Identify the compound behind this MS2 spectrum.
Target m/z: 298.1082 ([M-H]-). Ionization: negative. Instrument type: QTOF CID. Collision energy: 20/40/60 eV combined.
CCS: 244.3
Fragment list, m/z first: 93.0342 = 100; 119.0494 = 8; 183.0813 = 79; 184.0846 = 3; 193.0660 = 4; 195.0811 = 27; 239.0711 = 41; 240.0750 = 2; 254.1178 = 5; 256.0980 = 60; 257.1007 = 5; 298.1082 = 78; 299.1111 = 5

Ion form [M-H]-; neutral M computed as 298.1082 + 1.0073 = 299.1155.
Formula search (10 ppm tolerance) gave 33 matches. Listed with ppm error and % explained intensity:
C17H17NO4 -0.9 ppm, 95%
C8H19FN5O4P -1.3 ppm, 96%
C12H18ClN5O2 +1.9 ppm, 96%
C11H18N5O3P +2.5 ppm, 96%
C10H14FN7O3 +4.2 ppm, 96%
Tied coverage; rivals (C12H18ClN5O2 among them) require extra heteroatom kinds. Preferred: C17H17NO4, -0.9 ppm, RDBE 10.
Given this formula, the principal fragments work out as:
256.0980 C15H14NO3-, loss of ketene (C2H2O)
254.1178 C16H16NO2-, loss of carbon dioxide (CO2)
239.0711 C15H11O3-, loss of C2H5NO
195.0811 C14H11O-, loss of C3H5NO3
193.0660 C14H9O-, loss of C3H7NO3
183.0813 C13H11O-, loss of C4H5NO3
119.0494 C8H7O-, loss of C9H9NO3
93.0342 C6H5O-, loss of C11H11NO3
So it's CC(=O)NC(Cc1cccc(Oc2ccccc2)c1)C(=O)O, which fits C17H17NO4.
